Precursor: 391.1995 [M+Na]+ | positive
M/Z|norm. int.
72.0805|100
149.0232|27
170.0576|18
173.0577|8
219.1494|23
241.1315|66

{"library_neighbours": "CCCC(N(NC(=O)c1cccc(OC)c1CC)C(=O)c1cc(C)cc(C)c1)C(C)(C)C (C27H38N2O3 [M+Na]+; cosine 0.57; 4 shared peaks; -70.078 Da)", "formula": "C22H28N2O3", "precursor_ion": "C22H28N2NaO3+", "fragments": "241.1315 C13H18N2NaO+, 219.1494 C13H19N2O+, 173.0577 C9H10NaO2+, 170.0576 C9H9NNaO+, 72.0805 C4H10N+", "class": "Benzene and substituted derivatives / Benzoic acids and derivatives", "smiles": "COc1cccc(C(=O)NN(C(=O)c2cc(C)cc(C)c2)C(C)(C)C)c1C", "name": "Methoxyfenozide", "instrument": "Orbitrap ID-X", "collision_energy": "30% (normalized)"}
